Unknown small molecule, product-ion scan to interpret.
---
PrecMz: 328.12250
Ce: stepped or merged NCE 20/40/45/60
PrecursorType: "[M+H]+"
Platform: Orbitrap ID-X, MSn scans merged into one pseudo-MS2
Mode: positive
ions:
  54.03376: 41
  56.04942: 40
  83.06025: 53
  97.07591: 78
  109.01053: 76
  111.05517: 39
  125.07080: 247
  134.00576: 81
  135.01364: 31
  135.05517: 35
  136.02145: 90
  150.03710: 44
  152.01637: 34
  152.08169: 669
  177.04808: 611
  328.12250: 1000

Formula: C16H17N5OS
Smiles: COc1nccnc1N1CCN(c2nsc3ccccc23)CC1
